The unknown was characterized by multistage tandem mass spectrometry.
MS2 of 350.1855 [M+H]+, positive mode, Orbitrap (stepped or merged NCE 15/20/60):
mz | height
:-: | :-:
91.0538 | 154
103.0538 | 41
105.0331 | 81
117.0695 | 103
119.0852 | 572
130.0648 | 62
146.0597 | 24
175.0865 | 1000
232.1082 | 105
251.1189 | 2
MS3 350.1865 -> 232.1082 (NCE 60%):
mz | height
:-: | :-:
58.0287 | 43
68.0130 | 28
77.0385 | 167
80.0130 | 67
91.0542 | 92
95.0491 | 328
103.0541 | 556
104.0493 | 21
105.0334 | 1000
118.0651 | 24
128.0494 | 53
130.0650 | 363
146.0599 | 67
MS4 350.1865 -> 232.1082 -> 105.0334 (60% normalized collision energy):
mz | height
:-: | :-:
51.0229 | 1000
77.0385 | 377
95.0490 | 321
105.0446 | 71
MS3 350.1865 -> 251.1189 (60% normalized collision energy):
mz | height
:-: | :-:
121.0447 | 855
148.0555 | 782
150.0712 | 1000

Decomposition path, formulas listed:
C21H24N3O2+ -(C9H10)-> C12H14N3O2+
Suggest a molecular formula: C21H23N3O2. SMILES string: Cc1ccc(C(C)N(C)C(=O)NCc2cc(-c3ccccc3)on2)cc1.
